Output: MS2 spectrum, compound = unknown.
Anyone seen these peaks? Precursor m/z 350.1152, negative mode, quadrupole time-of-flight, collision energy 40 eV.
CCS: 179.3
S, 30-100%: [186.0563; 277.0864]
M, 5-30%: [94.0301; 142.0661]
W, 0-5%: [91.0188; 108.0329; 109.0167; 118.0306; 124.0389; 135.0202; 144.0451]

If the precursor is [M-H]-, then M = 350.1152 + 1.0073 = 351.1225 Da.
A 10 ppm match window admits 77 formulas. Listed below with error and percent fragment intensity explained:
C12H17N9O2S -0.3 ppm, 100%
C19H17N3O4 +1.6 ppm, 100%
C16H18FN3O5 -1.6 ppm, 100%
C14H18ClN7O2 +4.1 ppm, 100%
C13H18N7O3P +4.6 ppm, 100%
Candidate C19H17N3O4 preferred (+1.6 ppm, RDBE 13); candidates such as C12H17N9O2S achieve the same coverage only with more heteroatom kinds.
Peak-by-peak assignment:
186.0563 C11H8NO2-, loss of C8H8N2O2
142.0661 C10H8N-, loss of C9H8N2O4
108.0329 C5H4N2O-, loss of C14H12NO3
94.0301 C5H4NO-, loss of C14H12N2O3
91.0188 C6H3O-, loss of C13H13N3O3
Pieces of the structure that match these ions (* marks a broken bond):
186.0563 *Oc1cccc(Oc2ccccn2)c1
108.0329 *Nc1ccc(O*)nc1
94.0301 *Oc1ccccn1
The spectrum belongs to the C19H17N3O4 compound COc1ccc(NC(=O)COc2cccc(Oc3ccccn3)c2)cn1.
